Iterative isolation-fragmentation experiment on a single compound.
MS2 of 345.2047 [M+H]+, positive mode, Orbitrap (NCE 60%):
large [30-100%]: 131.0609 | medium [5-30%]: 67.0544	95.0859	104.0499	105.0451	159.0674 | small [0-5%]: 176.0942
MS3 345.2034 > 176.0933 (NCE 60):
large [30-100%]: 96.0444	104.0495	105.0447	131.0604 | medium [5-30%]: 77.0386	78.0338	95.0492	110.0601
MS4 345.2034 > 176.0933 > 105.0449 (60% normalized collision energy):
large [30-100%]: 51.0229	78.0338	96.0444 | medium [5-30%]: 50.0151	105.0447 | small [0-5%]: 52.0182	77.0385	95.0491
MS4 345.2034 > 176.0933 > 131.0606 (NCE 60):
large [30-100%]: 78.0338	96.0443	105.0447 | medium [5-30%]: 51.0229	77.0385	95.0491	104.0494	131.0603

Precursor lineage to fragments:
C17H25N6O2+ -(C9H15NO2)-> C8H10N5+ -(C2H5N3)-> C6H5N2+
C17H25N6O2+ -(C9H15NO2)-> C8H10N5+ -(H3N3)-> C8H7N2+
{"formula": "C17H24N6O2", "smiles": "COCCC1(NC(=O)NCc2nc(-c3ccccn3)n[nH]2)CCCC1"}
